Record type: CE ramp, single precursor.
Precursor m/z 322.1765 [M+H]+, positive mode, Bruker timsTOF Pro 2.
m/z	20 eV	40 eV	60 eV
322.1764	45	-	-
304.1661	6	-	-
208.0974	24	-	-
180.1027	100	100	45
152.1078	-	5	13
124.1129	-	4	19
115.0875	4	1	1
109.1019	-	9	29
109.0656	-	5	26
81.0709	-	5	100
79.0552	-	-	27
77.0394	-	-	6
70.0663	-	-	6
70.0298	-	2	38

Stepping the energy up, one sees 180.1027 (C10H14NO2+) lose its lead to 81.0709 (C6H9+).
FORMULA	C16H23N3O4
SMILES	C(=O)(NC1CCCNC1=O)C(C)N1C(=O)C2CCCCC2C1=O
